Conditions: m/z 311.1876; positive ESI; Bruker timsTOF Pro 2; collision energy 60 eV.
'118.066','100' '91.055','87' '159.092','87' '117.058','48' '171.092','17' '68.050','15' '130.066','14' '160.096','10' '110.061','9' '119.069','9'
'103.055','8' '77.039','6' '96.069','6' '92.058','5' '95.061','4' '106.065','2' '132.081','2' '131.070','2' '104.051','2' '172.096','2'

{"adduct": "[M+H]+", "neutral_mass": "310.1794", "formula": "C18H22N4O", "precursor_ion": "C18H23N4O+", "smiles": "Cc1noc(C)c1CN(C)Cc1cnc(C)n1-c1ccccc1", "name": "[(3,5-dimethyl-1,2-oxazol-4-yl)methyl](methyl)[(2-methyl-1-phenyl-1H-imidazol-5-yl)methyl]amine"}
